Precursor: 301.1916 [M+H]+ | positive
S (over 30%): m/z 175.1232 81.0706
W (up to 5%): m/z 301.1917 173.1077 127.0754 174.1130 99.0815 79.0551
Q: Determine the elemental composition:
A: C18H24N2O2
Q: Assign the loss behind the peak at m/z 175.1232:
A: C7H10O2
Q: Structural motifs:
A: amide; alcohol; aniline nitrogen; benzene ring
Q: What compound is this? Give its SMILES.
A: c1cccc2c1N(C(=O)C1CCC(O)CC1)CCN2C1CC1
Q: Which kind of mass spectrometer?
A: Bruker timsTOF Pro 2
Q: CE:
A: 20 eV
Q: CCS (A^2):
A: 174.2
